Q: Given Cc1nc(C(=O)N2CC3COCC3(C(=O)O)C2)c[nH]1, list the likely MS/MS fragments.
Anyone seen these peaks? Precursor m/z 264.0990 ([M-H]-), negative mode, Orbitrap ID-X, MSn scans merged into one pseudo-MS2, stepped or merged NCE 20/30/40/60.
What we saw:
# +++ (30-100%)
81.0457 [C4H5N2-]	156.0664 [C7H10NO3-]	190.0985 [C10H12N3O-]	220.1090 [C11H14N3O2-]	264.0991 [C12H14N3O4-]
# ++ (5-30%)
41.9983 [CNO-]	80.0380 [C4H4N2-]	124.0515 [C5H6N3O-]	202.0986 [C11H12N3O-]
# + (0-5%)
65.0144 [C3HN2-]	80.0504 [C5H6N-]	82.0661 [C5H8N-]	108.0329 [C5H4N2O-]
